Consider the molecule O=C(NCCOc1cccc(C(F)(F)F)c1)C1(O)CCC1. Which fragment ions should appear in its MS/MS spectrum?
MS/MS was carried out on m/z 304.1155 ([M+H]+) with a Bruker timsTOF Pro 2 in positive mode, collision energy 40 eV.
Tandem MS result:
high (30-100%): m/z 124.076 141.052 169.047 189.053 [C9H8F3O+]
mid (5-30%): m/z 149.040 [C9H6FO+] 145.026 [C7H4F3+] 96.082 [C6H10N+] 98.061 [C5H8NO+] 71.050 [C4H7O+] 206.079 [C9H11F3NO+] 82.066 [C5H8N+] 80.050 121.045 97.053 [C5H7NO+] 171.042 [C9H6F3+] 81.034 [C5H5O+] 79.055 151.036 143.031 70.066 [C4H8N+]
Ion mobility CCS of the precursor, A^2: 170.6
